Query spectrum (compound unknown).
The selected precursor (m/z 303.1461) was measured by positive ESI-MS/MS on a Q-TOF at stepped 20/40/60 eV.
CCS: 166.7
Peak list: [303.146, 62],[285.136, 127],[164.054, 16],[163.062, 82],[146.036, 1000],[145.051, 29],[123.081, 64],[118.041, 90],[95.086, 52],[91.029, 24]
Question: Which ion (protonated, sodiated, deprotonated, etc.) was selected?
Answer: [M+H]+
Question: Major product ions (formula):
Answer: 285.136 C15H17N4O2+; 163.062 C7H7N4O+; 146.036 C7H4N3O+; 123.081 C8H11O+; 118.041 C6H4N3+; 95.086 C7H11+
Question: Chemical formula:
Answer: C15H18N4O3
Question: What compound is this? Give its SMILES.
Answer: CC1(NC(=O)c2cnn3cccnc23)CCCCC1C(=O)O
